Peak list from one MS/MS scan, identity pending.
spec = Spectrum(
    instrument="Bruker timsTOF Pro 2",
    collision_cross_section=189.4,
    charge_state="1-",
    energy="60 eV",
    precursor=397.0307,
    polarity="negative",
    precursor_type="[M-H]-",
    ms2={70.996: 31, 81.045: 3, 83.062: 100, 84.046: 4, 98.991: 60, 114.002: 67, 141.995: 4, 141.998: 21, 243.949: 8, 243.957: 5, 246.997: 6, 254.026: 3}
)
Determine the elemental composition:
C16H16Cl2N4O2S
Annotation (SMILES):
Clc1ccc(-c2nnc(SC3CCC(=O)NC3=O)n2C(C)C)c(Cl)c1
Title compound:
3-{[5-(2,4-dichlorophenyl)-4-(propan-2-yl)-4H-1,2,4-triazol-3-yl]sulfanyl}piperidine-2,6-dione
